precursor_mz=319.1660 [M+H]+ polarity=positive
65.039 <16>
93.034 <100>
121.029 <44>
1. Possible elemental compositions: C17H22N2O4 (+2.4 ppm), C20H21F3 (-2.6 ppm), C11H24F2N2O6 (-4.8 ppm); 33 CHNOPSFCl formulas within 10 ppm
2. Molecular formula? C17H22N2O4
3. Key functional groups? amide, alcohol, benzene ring, pyrrolidine
4. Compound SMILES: NC(=O)C1(O)CCN(C(=O)c2cccc(OC3CCCC3)c2)C1
5. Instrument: Bruker timsTOF Pro 2
6. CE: 60 eV
7. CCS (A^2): 181.0
